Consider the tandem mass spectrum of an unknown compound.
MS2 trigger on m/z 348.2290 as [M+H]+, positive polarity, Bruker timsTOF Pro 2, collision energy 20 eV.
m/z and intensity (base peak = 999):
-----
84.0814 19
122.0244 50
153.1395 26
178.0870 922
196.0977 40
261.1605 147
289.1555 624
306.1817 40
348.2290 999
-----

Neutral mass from [M+H]+: 348.2290 - 1.0073 = 347.2217 Da.
A 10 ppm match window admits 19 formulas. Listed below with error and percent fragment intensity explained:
C12H29N9OS +0.4 ppm, 97%
C19H29N3O3 +2.4 ppm, 100%
C14H30ClN7O +4.9 ppm, 100%
Parsimony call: C19H29N3O3 (+2.4 ppm, RDBE 7) beats C14H30ClN7O, which covers the fragments equally but needs more heteroatom kinds.
Product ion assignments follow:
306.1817 C16H24N3O3+, loss of propene (C3H6)
289.1555 C16H21N2O3+, loss of C3H9N
261.1605 C15H21N2O2+, loss of C4H9NO
178.0870 C10H12NO2+, loss of C9H18N2O
122.0244 C6H4NO2+, loss of C13H26N2O
Possible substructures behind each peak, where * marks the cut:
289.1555 *C(=O)CN(CC(*)(C)C)C(=O)c1cccn(CC(C)C)c1=O
261.1605 *CN(CC(*)(C)C)C(=O)c1cccn(CC(C)C)c1=O
178.0870 *C(=O)c1cccn(CC(C)C)c1=O
122.0244 *C(=O)c1cccn(*)c1=O
Everything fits CC(C)Cn1cccc(C(=O)N2CC(=O)N(C(C)C)C(C)(C)C2)c1=O, a C19H29N3O3 molecule.
